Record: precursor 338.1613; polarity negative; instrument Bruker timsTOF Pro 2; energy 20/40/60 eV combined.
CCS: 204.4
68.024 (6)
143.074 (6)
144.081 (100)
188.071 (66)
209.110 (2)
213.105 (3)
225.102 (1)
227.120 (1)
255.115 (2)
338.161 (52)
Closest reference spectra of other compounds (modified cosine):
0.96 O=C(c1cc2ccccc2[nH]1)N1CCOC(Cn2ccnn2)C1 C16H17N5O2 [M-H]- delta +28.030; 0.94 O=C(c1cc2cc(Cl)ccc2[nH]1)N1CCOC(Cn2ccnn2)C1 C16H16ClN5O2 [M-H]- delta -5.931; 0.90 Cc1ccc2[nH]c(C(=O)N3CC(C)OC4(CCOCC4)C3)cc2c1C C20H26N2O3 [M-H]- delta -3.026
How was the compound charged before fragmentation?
[M-H]-
Theoretical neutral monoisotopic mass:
339.1695
Which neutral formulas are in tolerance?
C10H25N7O4S (-0.9 ppm), C18H21N5O2 (-2.8 ppm), C17H26ClN3O2 (-8.2 ppm); 31 CHNOPSFCl formulas within 10 ppm
Write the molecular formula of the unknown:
C18H21N5O2
Resolved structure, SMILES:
Cc1ccc2[nH]c(C(=O)N3CCOC(Cn4ccnn4)C3)cc2c1C
